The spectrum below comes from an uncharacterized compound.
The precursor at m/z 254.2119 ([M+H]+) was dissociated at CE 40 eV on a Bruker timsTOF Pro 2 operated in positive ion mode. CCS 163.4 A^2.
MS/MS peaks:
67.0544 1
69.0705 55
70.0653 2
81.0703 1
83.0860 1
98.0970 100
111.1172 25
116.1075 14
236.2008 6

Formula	C15H27NO2
Groups	amide, alcohol, piperidine
Smiles	CCC1CCC(C(=O)N2CCC(C)C(O)C2)CC1
